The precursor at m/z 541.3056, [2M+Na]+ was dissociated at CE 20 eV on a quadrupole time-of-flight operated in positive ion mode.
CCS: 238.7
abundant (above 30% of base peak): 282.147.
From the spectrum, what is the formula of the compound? C16H21NO2
Which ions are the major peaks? 282.147 C16H21NNaO2+
